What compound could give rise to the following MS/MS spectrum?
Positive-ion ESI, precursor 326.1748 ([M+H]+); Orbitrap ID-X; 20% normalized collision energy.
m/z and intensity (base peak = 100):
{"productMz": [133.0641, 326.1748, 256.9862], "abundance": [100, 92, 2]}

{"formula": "C20H23NO3", "smiles": "COc1cc2c(cc1OC)CN(C(=O)c1cccc(C)c1C)CC2"}
